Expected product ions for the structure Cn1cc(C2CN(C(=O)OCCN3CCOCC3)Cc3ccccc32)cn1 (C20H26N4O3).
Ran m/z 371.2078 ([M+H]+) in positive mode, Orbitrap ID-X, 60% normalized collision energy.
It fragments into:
moz 42.034, abundance 4, annotation C2H4N+ | moz 70.065, abundance 21, annotation C4H8N+ | moz 84.080, abundance 9, annotation C5H10N+ | moz 86.096, abundance 3, annotation C5H12N+ | moz 114.091, abundance 100, annotation C6H12NO+ | moz 115.054, abundance 4, annotation C9H7+ | moz 197.107, abundance 10, annotation C13H13N2+
